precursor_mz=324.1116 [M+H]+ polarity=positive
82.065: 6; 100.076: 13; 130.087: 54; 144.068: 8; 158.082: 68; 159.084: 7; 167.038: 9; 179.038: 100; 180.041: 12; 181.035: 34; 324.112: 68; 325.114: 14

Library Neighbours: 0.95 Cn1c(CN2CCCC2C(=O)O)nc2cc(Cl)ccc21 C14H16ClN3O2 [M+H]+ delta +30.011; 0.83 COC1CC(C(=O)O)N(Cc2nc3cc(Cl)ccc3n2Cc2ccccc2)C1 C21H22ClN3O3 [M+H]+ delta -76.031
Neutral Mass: 323.1037
Candidate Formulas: C12H19ClFN3O4 (-1.5 ppm), C15H18ClN3O3 (+2.0 ppm), C14H18N3O4P (+2.6 ppm), C10H15F6N3O2 (-7.8 ppm), C12H22ClN3O3S (-8.4 ppm); 56 CHNOPSFCl formulas within 10 ppm
Formula: C15H18ClN3O3
Groups: ester, alcohol, methoxy, tertiary amine, benzene ring, pyrrolidine, imidazole
Smiles: COC(=O)C1CC(O)CN1Cc1nc2cc(Cl)ccc2n1C
Instrument: Bruker timsTOF Pro 2
Collision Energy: 20/40/60 eV combined
Ccs: 174.9
